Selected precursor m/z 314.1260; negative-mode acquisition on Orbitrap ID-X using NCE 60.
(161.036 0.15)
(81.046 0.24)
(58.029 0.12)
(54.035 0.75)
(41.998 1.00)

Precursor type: [M-H]-. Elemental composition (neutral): C15H17N5O3. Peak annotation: 161.036 C8H5N2O2-, 81.046 C4H5N2-, 58.029 C2H4NO-, 54.035 C3H4N-, 41.998 CNO-.
